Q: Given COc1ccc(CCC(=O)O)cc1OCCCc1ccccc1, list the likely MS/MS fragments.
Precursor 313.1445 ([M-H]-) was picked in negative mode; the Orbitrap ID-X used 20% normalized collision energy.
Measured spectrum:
strong (>30%): 313.1423 [C19H21O4-]
medium (5-30%): 149.0596 [C9H9O2-] 151.0752 [C9H11O2-]
weak (<5%): 136.0518 [C8H8O2-] 195.0648 [C10H11O4-]
